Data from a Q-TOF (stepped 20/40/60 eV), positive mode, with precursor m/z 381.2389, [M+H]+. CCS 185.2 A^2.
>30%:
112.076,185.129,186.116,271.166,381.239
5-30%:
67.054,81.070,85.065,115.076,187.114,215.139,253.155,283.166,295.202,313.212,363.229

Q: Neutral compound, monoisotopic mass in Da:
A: 380.2311
Q: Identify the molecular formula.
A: C20H32N2O5
Q: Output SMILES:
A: O=C(COCC1CCCO1)N1CCN(C(=O)C2CC2)C2(CCOCC2)CC1
Q: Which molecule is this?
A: 1-{7-cyclopropanecarbonyl-3-oxa-7,10-diazaspiro[5.6]dodecan-10-yl}-2-[(oxolan-2-yl)methoxy]ethan-1-one
